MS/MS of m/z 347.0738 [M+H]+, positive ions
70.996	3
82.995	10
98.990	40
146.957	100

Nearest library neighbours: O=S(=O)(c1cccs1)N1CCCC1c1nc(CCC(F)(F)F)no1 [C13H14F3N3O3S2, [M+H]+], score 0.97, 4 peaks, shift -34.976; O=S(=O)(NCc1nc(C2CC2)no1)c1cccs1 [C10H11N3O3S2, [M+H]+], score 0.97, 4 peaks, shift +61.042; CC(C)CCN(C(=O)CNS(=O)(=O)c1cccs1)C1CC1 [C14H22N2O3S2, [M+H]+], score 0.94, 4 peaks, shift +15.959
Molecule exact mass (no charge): 346.0657
What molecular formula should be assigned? C13H18N2O5S2
What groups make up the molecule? carboxylic acid, amide, sulfonamide, thiophene
Proposed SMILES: CN(CC(=O)NC1(C(=O)O)CCCC1)S(=O)(=O)c1cccs1
Instrument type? Bruker timsTOF Pro 2
Which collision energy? 60 eV
CCS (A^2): 172.5
